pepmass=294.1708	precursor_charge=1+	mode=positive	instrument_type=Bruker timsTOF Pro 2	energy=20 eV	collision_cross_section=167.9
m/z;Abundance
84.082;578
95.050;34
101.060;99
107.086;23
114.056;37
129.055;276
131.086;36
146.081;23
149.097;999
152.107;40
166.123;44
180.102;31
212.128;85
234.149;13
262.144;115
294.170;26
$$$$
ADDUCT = [M+H]+
NEUTRAL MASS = 293.1627
FORMULA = C16H23NO4
PRECURSOR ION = C16H24NO4+
FRAGMENTS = 262.144 C15H20NO3+, 149.097 C10H13O+, 129.055 C6H9O3+, 101.060 C5H9O2+, 84.082 C5H10N+
GROUPS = ester, amide, methoxy, piperidine, furan
NAME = methyl 5-[2-(5-methylfuran-2-yl)piperidin-1-yl]-5-oxopentanoate
SMILES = COC(=O)CCCC(=O)N1CCCCC1c1ccc(C)o1
